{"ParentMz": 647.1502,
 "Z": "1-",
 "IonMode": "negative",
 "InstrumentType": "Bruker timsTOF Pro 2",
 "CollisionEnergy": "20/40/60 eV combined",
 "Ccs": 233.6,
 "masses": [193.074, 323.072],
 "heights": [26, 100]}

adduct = [2M-H]-
formula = C14H14ClFN4O2
rdbe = 9
